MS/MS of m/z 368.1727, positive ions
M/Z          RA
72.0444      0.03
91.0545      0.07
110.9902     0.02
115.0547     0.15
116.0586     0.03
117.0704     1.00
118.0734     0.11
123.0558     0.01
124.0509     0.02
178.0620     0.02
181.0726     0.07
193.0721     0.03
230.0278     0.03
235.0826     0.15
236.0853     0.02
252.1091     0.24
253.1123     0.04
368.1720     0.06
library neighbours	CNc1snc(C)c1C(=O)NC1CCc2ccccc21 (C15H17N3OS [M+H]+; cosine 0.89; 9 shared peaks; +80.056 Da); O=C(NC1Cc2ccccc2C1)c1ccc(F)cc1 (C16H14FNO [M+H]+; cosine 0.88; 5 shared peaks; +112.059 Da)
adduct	[M+H]+
candidate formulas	C18H29Cl2F2N (+2.5 ppm), C19H21N5O3 (+2.7 ppm), C10H26N9O2PS (-3.7 ppm), C16H25ClF3N3O (+4.4 ppm); 55 CHNOPSFCl formulas within 10 ppm
formula	C19H21N5O3
smiles	Cn1c(=O)c2c(ncn2CCC(=O)NC2CCc3ccccc32)n(C)c1=O
instrument	Bruker timsTOF Pro 2
collision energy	stepped 20/40/60 eV
ccs	187.0
